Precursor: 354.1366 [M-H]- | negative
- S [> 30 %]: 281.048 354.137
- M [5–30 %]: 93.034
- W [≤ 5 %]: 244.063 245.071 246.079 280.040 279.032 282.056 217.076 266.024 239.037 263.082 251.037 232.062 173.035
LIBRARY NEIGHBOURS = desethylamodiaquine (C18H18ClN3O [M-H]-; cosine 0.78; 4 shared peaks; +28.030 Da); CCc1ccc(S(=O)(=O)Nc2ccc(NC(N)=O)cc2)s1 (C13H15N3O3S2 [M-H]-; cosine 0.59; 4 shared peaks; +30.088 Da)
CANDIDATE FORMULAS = C15H22ClF4N3 (+0.1 ppm), C10H19F6N5O2 (-1.2 ppm), C13H18F5N5O (+2.0 ppm), C15H27F2NO2S2 (-3.5 ppm), C20H22ClN3O (-3.6 ppm); 30 CHNOPSFCl formulas within 5 ppm
FORMULA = C20H22ClN3O
FRAGMENTS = 281.048 C16H10ClN2O-, 245.071 C16H9N2O-, 93.034 C6H5O-
NEUTRAL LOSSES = C4H11N (diethylamine) to 281.048
SMILES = CCN(CC)Cc1cc(Nc2ccnc3cc(Cl)ccc23)ccc1O
NAME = amodiaquine
INSTRUMENT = Orbitrap ID-X
COLLISION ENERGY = stepped or merged NCE 20/30/60
